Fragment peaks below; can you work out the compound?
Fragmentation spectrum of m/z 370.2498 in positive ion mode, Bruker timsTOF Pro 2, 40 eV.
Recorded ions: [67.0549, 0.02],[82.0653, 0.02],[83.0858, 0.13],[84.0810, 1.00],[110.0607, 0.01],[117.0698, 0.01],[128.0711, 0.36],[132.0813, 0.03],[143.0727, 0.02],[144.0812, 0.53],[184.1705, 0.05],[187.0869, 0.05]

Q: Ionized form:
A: [M+H]+
Q: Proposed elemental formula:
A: C22H31N3O2
Q: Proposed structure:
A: C(CNC(=O)N1CCC(OCC2CCCC2)CC1)c1c[nH]c2ccccc12
